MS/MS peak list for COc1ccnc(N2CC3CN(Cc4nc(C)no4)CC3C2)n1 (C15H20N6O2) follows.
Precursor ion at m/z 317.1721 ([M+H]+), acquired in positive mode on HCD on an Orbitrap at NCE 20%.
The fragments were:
dominant (> 30 %) at m/z 58.0651 [C3H8N+]	233.1397 [C12H17N4O+]	317.1721 [C15H21N6O2+].
intermediate (5–30 %) at m/z 152.0817 [C7H10N3O+].
